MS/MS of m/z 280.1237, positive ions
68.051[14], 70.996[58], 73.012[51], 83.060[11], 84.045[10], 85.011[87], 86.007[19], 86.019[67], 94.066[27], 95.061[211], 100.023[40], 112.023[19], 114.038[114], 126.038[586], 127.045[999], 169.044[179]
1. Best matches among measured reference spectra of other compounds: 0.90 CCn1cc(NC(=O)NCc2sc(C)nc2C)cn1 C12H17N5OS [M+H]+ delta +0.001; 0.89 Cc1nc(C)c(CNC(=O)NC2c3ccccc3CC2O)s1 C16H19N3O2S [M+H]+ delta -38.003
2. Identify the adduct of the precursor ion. [M+H]+
3. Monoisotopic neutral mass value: 279.1154
4. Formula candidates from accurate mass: C9H15F6N3 (-2.1 ppm), C6H16F3N5O4 (+3.5 ppm), C12H17N5OS (+3.7 ppm), C6H17ClF3N7 (-7.8 ppm); 22 CHNOPSFCl formulas within 10 ppm
5. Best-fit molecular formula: C12H17N5OS
6. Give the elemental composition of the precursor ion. C12H18N5OS+
7. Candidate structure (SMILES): Cc1nc(C)c(CNC(=O)NCc2cnn(C)c2)s1
8. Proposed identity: 3-[(2,4-dimethyl-1,3-thiazol-5-yl)methyl]-1-[(1-methyl-1H-pyrazol-4-yl)methyl]urea
9. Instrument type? Bruker timsTOF Pro 2
10. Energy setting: 60 eV
